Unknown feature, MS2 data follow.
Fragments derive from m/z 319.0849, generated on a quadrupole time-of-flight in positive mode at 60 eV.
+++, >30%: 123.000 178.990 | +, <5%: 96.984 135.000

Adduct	[M+H]+
Neutral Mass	318.0771
Formula	C16H15ClN2O3
Smiles	O=C1CCC2(CCN(C(=O)c3oc4ccccc4c3Cl)C2)N1
